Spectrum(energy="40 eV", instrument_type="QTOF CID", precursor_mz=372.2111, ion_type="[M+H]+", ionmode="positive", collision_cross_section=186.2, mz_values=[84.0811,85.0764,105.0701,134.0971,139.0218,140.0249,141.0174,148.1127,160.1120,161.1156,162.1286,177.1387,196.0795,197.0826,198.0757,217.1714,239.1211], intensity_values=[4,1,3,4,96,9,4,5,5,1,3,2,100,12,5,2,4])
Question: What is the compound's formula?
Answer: C21H29N3OS
Question: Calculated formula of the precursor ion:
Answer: C21H30N3OS+
Question: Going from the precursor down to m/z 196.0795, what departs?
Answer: C11H16N2
Question: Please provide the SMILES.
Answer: CCc1ccsc1C(=O)NCCCN1CCN(C)CC1c1ccccc1
